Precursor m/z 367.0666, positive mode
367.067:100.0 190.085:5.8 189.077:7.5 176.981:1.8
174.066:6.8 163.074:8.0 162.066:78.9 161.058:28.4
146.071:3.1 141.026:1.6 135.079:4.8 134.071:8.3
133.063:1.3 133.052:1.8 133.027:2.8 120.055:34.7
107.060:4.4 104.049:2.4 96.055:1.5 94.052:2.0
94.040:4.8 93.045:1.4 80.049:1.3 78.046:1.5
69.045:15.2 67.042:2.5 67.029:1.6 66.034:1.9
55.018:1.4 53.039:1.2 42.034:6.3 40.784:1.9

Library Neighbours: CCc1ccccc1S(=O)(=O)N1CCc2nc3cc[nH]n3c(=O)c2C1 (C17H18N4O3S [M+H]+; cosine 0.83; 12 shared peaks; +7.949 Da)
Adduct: [M+H]+
Candidate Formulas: C15H12F2N4O3S (-1.3 ppm), C9H15Cl2F3N6O2 (+2.1 ppm), C10H12F6N4O2S (+2.2 ppm), C11H15ClN4O8 (+4.0 ppm), C12H13F3N4O4S (-4.5 ppm); 78 CHNOPSFCl formulas within 5 ppm
Formula: C15H12F2N4O3S
Smiles: O=c1c2c(nc3cc[nH]n13)CCN(S(=O)(=O)c1cc(F)cc(F)c1)C2
Instrument: Orbitrap ID-X, MSn scans merged into one pseudo-MS2
Collision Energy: stepped or merged NCE 20/40/45/60
